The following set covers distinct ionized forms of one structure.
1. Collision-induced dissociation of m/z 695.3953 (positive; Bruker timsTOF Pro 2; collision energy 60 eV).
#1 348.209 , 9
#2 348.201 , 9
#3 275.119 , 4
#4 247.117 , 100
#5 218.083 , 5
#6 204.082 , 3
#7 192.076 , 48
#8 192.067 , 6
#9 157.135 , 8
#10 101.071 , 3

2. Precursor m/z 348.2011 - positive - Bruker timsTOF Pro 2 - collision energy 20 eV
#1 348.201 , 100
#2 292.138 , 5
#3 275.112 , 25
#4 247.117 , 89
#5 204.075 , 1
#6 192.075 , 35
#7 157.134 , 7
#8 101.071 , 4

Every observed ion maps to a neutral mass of 347.1940 from 695.3953 as [2M+H]+; 347.1938 from 348.2011 as [M+H]+.
Formula	C15H24F3N5O
Fragments	from the [2M+H]+ precursor, 247.117 C10H14F3N4+, 157.135 C8H17N2O+
Smiles	CC(NCc1nnc2n1CC(C(F)(F)F)CC2)C(=O)NC(C)(C)C
